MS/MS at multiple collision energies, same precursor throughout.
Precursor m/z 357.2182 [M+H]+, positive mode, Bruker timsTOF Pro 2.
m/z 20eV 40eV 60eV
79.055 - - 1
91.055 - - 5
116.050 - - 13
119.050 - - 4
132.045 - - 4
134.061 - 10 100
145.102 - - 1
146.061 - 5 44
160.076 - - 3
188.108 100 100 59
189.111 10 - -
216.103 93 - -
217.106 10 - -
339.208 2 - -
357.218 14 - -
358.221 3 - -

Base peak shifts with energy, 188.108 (C12H14NO+) first, then 134.061 (C8H8NO+) at the top of the ramp.
1. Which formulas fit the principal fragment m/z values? 216.103 C13H14NO2+, 188.108 C12H14NO+, 146.061 C9H8NO+, 134.061 C8H8NO+, 116.050 C8H6N+
2. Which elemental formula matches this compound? C21H28N2O3
3. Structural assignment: CC(C)C(C(=O)N1CCC(O)C12CCCC2)N1Cc2ccccc2C1=O
4. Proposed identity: 2-[(2S)-1-{4-hydroxy-1-azaspiro[4.4]nonan-1-yl}-3-methyl-1-oxobutan-2-yl]-2,3-dihydro-1H-isoindol-1-one
